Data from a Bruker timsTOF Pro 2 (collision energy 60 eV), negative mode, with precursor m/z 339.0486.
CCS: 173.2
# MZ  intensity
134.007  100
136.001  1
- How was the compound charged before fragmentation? [M-H]-
- State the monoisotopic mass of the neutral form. 340.0551
- Formulas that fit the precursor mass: C11H17O10P (-0.2 ppm), C14H16N2O4S2 (+2.1 ppm), C10H13F5O7 (-6.7 ppm); 119 CHNOPSFCl formulas within 10 ppm
- Formula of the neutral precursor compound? C14H16N2O4S2
- Precursor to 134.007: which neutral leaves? C7H11NO4S
- Write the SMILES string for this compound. CC1CCCN(S(=O)(=O)c2cnc3ccsc3c2)C1C(=O)O
